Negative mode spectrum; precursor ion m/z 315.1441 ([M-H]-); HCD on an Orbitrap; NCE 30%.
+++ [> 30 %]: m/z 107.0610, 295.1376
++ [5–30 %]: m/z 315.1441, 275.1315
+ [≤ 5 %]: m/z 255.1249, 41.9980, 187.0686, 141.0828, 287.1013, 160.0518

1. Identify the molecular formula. C14H19F3N4O
2. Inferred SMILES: Cc1ncc(C(=O)NC2CCCN(CC(F)(F)F)C2)c(C)n1
